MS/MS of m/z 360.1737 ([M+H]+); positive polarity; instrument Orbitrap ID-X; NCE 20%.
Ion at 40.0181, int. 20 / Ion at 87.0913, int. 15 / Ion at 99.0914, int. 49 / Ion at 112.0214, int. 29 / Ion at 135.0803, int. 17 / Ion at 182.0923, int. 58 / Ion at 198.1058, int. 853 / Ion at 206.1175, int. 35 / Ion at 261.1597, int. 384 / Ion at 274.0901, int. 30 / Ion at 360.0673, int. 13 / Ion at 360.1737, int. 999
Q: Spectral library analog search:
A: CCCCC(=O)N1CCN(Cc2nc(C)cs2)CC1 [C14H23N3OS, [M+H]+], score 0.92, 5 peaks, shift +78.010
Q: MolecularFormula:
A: C19H25N3O2S
Q: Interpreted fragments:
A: 261.1597 C15H21N2O2+, 198.1058 C9H16N3S+, 99.0914 C5H11N2+
Q: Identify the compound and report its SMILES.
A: CCOc1ccc(CC(=O)N2CCN(Cc3nc(C)cs3)CC2)cc1
